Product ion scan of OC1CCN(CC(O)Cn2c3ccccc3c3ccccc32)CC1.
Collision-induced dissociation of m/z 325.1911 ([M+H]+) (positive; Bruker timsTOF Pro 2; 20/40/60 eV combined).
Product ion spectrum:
mz,intensity,formula
98.0966,67,C6H12N+
114.0918,123,C6H12NO+
151.0551,22,C12H7+
152.0627,112,
153.0699,65,
158.1183,86,C8H16NO2+
167.0734,34,C12H9N+
180.0815,999,C13H10N+
191.0734,27,C14H9N+
204.0814,37,C15H10N+
205.0881,28,C15H11N+
206.0968,118,C15H12N+
307.1811,30,C20H23N2O+
325.1917,952,C20H25N2O2+
CCS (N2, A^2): 169.8
